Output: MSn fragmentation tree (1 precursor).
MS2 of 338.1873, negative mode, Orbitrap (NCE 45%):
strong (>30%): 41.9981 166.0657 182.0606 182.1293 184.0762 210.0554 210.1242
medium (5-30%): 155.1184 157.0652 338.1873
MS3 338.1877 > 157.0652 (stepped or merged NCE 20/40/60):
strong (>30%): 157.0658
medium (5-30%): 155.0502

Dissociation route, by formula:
C20H24N3O2- -(C9H15N3O)-> C11H9O-
Question: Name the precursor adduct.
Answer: [M-H]-
Question: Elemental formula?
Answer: C20H25N3O2
Question: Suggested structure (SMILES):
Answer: CN1CCC(CNC(=O)CNC(=O)c2ccc3ccccc3c2)CC1
